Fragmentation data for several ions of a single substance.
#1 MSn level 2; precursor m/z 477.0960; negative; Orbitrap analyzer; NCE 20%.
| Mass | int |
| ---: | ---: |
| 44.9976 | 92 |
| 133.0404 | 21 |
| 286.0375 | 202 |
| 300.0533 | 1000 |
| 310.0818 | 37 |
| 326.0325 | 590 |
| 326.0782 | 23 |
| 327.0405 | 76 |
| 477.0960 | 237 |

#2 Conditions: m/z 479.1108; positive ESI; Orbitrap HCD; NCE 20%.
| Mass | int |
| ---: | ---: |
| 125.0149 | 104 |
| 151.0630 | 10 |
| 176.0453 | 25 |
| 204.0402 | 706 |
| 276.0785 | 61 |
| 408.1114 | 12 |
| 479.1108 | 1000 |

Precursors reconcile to 478.1033 from 477.0960 as [M-H]-, 478.1035 from 479.1108 as [M+H]+.
Q: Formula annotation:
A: C24H19ClN4O5
Q: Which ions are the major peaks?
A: from the [M-H]- precursor, 326.0325 C16H9ClN3O3-, 300.0533 C15H11ClN3O2-, 286.0375 C14H9ClN3O2-
Q: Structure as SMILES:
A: O=C(Cn1c(=O)n(Cc2ccc(Cl)cc2)c(=O)c2ncccc21)Nc1ccc2c(c1)OCCO2
